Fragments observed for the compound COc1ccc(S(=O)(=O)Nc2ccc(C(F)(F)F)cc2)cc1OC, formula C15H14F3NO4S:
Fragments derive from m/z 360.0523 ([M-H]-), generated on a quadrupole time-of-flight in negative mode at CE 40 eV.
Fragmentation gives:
[344.023, 50%]
[330.007, 39%]
[316.028, 22%]
[281.069, 18%]
[280.061, 16%]
[266.045, 100%]
[238.050, 21%]
[210.055, 10%]
